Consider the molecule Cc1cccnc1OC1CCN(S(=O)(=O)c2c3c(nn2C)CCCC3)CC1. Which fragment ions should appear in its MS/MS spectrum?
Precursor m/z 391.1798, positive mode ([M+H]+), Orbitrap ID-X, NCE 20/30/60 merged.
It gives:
TALL [> 30 %] at m/z 93.0446 [C5H5N2+],199.0535 [C8H11N2O2S+],228.0802 [C9H14N3O2S+],282.1272 [C13H20N3O2S+].
MEDIUM [5–30 %] at m/z 67.0541 [C5H7+],94.0651 [C6H8N+],110.0600 [C6H8NO+],135.0916 [C8H11N2+].
